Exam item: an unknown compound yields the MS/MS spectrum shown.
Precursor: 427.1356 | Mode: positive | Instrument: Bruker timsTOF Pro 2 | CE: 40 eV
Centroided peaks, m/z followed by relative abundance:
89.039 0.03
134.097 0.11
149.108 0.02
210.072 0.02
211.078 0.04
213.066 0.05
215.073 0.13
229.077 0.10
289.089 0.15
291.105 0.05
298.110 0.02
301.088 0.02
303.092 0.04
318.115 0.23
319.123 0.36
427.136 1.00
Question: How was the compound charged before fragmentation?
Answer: [M+H]+
Question: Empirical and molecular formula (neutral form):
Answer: C20H19FN6O2S
Question: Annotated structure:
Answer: CCNS(=O)(=O)c1ccc(CNc2ccc3nnc(-c4cccc(F)c4)n3n2)cc1
